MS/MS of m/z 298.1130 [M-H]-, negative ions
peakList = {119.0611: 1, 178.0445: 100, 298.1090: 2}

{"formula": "C15H17N5S", "fragments": "178.0445 C8H8N3S-", "smiles": "CCc1cc2c(NC3CCCc4cn[nH]c43)ncnc2s1", "instrument": "Bruker timsTOF Pro 2", "collision_energy": "20 eV", "ccs": "183.1"}
